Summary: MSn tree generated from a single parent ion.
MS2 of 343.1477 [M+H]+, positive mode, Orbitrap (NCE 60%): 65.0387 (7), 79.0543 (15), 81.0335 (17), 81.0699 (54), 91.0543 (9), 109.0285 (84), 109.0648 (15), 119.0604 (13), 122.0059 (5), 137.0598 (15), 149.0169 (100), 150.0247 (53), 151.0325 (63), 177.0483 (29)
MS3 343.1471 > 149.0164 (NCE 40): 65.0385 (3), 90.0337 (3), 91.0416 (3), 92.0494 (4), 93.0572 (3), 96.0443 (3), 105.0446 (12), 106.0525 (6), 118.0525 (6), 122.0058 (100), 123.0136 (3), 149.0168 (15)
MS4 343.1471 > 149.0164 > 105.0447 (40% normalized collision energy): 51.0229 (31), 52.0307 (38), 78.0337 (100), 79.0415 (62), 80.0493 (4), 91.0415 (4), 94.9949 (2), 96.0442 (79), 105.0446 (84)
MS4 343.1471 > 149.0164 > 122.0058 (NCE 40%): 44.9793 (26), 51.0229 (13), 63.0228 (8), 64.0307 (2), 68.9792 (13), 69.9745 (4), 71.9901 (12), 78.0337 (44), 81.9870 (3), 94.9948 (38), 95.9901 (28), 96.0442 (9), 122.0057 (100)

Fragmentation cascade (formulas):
C19H23N2O2S+ -(C12H18O2)-> C7H5N2S+ -(CS)-> C6H5N2+
C19H23N2O2S+ -(C12H18O2)-> C7H5N2S+ -(CHN)-> C6H4NS+
Formula: C19H22N2O2S
Smiles: CCC(C)Oc1ccc(OCCSc2nc3ccccc3[nH]2)cc1
